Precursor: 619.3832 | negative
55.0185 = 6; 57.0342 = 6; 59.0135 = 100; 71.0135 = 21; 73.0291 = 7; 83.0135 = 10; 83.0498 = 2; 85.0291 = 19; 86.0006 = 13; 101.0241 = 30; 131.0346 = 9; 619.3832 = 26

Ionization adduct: [M-H]-. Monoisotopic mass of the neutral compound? 620.3924. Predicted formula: C35H56O9. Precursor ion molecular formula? C35H55O9-. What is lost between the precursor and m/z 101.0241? C31H50O6. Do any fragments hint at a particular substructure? 59.0135 = acetate or sugar cross-ring ion. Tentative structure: CC(=CCCC(C)C1CC(O)C2(C)C3CCC4C(C)(C)C(OC5OCC(O)C(O)C5O)CCC45CC35CC(O)C12C)C(=O)O. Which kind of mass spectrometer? Orbitrap ID-X. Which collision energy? stepped or merged NCE 20/60.
